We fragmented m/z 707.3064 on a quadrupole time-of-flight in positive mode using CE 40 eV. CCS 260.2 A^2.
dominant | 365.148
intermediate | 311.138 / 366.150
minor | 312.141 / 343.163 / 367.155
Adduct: [2M+Na]+
Precursor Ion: C38H44N4NaO8+
Formula: C19H22N2O4
Groups: amide, lactam, methoxy, benzene ring, furan
Smiles: COCc1ccc(C(=O)NCc2cccc(CN3CCCC3=O)c2)o1
